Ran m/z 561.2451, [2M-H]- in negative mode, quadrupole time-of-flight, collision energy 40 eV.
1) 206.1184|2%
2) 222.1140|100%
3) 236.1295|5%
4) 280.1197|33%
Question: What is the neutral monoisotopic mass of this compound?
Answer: 281.1263
Question: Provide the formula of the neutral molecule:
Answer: C14H19NO5
Question: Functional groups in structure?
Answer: carboxylic acid, amide, benzene ring
Question: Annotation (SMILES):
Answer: Cc1cc(OCC(=O)O)ccc1NC(=O)COC(C)C
